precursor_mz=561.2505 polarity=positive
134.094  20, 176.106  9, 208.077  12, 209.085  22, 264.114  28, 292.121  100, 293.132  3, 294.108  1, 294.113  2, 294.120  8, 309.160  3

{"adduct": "[2M+Na]+", "formula": "C11H19N5OS", "precursor_ion": "C22H38N10NaO2S2+", "groups": "amide, thioether", "name": "N-cyclohexyl-N-methyl-2-[(1-methyl-1H-1,2,3,4-tetrazol-5-yl)sulfanyl]acetamide", "smiles": "CN(C(=O)CSc1nnnn1C)C1CCCCC1", "instrument": "Bruker timsTOF Pro 2", "collision_energy": "40 eV", "ccs": "236.5"}
